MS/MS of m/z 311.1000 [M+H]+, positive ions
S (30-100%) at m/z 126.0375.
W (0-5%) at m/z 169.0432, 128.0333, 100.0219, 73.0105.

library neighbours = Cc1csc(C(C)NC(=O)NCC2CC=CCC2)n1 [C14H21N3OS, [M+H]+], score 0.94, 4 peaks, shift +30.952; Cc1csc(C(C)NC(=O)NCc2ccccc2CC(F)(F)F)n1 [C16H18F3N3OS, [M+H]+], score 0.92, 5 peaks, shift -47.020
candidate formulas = C14H24Cl2OS (+0.7 ppm), C13H18N4OS2 (+1.7 ppm), C17H17ClF2O (-2.8 ppm), C13H15FN4O2S (+8.9 ppm); 58 CHNOPSFCl formulas within 10 ppm
formula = C13H18N4OS2
groups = urea, thiazole
smiles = c1(C)csc(C(C)NC(=O)NC(C)c2nc(C)cs2)n1
instrument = Bruker timsTOF Pro 2
collision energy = 40 eV
ccs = 169.3
